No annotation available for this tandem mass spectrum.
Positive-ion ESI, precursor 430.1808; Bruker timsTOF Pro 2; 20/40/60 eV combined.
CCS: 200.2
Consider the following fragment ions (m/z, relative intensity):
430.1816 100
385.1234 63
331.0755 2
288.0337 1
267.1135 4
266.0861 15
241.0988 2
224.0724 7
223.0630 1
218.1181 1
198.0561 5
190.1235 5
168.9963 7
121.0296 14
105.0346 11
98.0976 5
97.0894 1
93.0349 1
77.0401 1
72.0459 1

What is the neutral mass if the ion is [M+H]+? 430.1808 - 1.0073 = 429.1735 Da.
10 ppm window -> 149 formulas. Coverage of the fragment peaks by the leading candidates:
C17H22F3N7O3 -0.2 ppm, 100%
C19H28FN3O5S +0.4 ppm, 100%
C21H25FN5O2P +1.2 ppm, 100%
C20H21F2N7O2 +2.4 ppm, 100%
C22H27N3O4S +3.0 ppm, 100%
Fragment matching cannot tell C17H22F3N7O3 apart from C22H27N3O4S; the correct formula is C22H27N3O4S (+3.0 ppm, RDBE 11).
Main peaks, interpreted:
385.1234 C20H21N2O4S+, loss of dimethylamine or ethylamine (C2H7N)
267.1135 C16H15N2O2+, loss of C6H13NO2S
266.0861 C13H16NO3S+, loss of C9H12N2O
224.0724 C11H14NO2S+, loss of C11H14N2O2
168.9963 C7H5O3S+, loss of C15H23N3O
105.0346 C7H5O+, loss of C15H23N3O3S; benzoyl
98.0976 C6H12N+, loss of C16H16N2O4S
The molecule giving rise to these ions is CN(C)C(=O)c1ccc(NC(=O)c2cccc(S(=O)(=O)N3CCCCCC3)c2)cc1 (C22H27N3O4S).
